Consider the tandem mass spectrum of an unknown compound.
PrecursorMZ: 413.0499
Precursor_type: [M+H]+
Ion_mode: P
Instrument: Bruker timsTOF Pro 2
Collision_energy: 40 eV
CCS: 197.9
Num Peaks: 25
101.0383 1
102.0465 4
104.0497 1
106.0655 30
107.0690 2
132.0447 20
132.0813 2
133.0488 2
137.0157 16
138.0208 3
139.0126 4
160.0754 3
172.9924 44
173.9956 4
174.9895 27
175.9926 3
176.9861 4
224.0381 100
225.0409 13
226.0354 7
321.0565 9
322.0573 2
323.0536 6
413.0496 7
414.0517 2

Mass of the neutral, [M+H]+ basis: 413.0499 - 1.0073 = 412.0426 Da
Mass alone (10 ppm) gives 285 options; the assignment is C18H18Cl2N2O3S, error +2.7 ppm, RDBE 10.
Interpreting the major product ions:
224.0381 C10H10NO3S+, loss of C8H9Cl2N
172.9924 C8H7Cl2+, loss of C10H12N2O3S
137.0157 C8H6Cl+, loss of C10H13ClN2O3S
132.0447 C8H6NO+, loss of C10H13Cl2NO2S
106.0655 C7H8N+, loss of C11H11Cl2NO3S
Which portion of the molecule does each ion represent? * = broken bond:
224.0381 *C(=O)c1ccc(N2CCCS2(=O)=O)cc1
172.9924 *CCc1ccc(Cl)cc1Cl
132.0447 *CNC(=O)c1ccc(*)cc1
Pretty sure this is O=C(NCCc1ccc(Cl)cc1Cl)c1ccc(N2CCCS2(=O)=O)cc1 - formula checks out as C18H18Cl2N2O3S.
